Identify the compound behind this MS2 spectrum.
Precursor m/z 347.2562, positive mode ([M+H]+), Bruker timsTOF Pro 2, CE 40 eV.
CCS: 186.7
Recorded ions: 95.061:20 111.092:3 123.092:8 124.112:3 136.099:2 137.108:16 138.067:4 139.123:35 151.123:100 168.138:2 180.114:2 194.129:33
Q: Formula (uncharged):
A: C18H30N6O
Q: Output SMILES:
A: CCc1nn(C)c(CC)c1CNC(=O)NC(C)c1cnn(C(C)C)c1
